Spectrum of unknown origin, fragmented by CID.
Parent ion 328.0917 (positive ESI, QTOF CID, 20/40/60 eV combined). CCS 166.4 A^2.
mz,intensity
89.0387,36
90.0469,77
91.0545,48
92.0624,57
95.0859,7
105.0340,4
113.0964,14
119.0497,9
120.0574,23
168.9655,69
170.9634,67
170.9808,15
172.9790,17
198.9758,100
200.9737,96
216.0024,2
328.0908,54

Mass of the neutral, [M+H]+ basis: 328.0917 - 1.0073 = 327.0844 Da
Allowing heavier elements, C15H22BrNO2 fits at +3.2 ppm (RDBE 5).
Product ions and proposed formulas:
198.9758 C8H8BrO+, loss of C7H15NO
170.9808 C7H8Br+, loss of C8H15NO2
168.9655 C7H6Br+, loss of C8H17NO2
120.0574 C8H8O+, loss of C7H15BrNO
113.0964 C7H13O+, loss of C8H10BrNO
92.0624 C7H8+, loss of C8H15BrNO2
91.0545 C7H7+, loss of C8H16BrNO2; benzyl/tropylium
90.0469 C7H6+, loss of C8H17BrNO2
89.0387 C7H5+, loss of C8H18BrNO2
Parts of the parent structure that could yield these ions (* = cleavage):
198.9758 *Cc1cccc(Br)c1OC
170.9808 *Cc1cccc(Br)c1*
168.9655 *Cc1cccc(Br)c1*
120.0574 *Cc1cccc(*)c1OC
All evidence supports C15H22BrNO2 with the connectivity COc1c(Br)cccc1CNC(C)C1CCOCC1.
